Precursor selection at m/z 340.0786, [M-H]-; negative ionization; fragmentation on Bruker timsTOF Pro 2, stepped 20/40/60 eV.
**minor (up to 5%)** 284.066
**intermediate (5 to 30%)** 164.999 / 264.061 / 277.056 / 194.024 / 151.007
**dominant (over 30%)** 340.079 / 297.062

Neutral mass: 341.0855. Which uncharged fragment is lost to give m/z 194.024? C7H8F2O. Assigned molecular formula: C14H14ClF2N5O. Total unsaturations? 9. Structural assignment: O=C(CC1CCC(F)(F)C1)Nc1cc(Cl)ccc1-c1nnn[nH]1. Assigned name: N-[5-chloro-2-(1H-1,2,3,4-tetrazol-5-yl)phenyl]-2-(3,3-difluorocyclopentyl)acetamide.
